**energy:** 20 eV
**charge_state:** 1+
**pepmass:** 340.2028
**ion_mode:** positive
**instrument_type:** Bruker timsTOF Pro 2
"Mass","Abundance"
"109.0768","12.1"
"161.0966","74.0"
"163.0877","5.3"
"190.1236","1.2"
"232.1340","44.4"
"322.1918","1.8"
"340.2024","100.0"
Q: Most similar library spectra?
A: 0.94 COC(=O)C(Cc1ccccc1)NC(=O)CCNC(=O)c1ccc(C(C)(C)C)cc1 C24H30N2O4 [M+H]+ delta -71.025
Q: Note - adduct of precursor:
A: [M+H]+
Q: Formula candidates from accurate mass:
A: C14H31Cl2N5 (-0.4 ppm), C20H25N3O2 (+2.5 ppm), C10H26FN9OS (-2.9 ppm), C17H29N3O2S (-7.4 ppm), C13H30FN5S2 (+8.4 ppm); 29 CHNOPSFCl formulas within 10 ppm
Q: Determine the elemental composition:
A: C20H25N3O2
Q: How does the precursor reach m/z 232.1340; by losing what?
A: C6H8N2
Q: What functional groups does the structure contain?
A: amide, benzene ring, pyridine
Q: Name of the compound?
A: 3-[(4-tert-butylphenyl)formamido]-N-[(pyridin-4-yl)methyl]propanamide
Q: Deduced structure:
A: CC(C)(C)c1ccc(C(=O)NCCC(=O)NCc2ccncc2)cc1
